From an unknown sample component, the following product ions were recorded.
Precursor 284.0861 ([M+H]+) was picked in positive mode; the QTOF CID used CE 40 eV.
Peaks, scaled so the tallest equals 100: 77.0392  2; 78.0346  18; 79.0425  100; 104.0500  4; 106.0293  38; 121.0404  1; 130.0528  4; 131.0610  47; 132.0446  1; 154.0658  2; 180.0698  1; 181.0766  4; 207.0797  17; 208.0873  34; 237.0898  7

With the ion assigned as [M+H]+, the free molecule has mass 284.0861 - 1.0073 = 283.0788.
Of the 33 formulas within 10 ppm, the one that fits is C15H13N3OS (+3.1 ppm, RDBE 11).
Fragments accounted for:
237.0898 C14H11N3O+, loss of CH3S
208.0873 C13H10N3+, loss of C2H4OS
131.0610 C8H7N2+, loss of C7H7NOS
79.0425 C5H5N+, loss of C10H9N2OS
78.0346 C5H4N+, loss of C10H10N2OS
Fragment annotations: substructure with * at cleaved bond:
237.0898 *Cc1cccc(-c2noc(-c3ccncc3)n2)c1
79.0425 *c1ccncc1
78.0346 *c1ccncc1
Verdict: CSCc1cccc(-c2noc(-c3ccncc3)n2)c1 (formula C15H13N3OS).
